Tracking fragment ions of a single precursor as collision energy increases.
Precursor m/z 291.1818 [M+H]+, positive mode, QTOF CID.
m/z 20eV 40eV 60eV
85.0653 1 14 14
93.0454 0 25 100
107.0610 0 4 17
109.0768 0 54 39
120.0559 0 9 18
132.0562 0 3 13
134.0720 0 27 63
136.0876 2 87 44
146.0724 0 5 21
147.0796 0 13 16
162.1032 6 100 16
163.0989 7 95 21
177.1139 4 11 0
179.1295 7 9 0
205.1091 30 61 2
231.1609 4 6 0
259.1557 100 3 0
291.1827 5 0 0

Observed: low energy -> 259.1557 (C14H19N4O+) base peak; high energy -> 93.0454 (C5H5N2+) base peak.
- Which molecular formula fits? C15H22N4O2
- Compound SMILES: COC(C(=O)N1CCN(c2nccnc2C)CC1)C1CC1
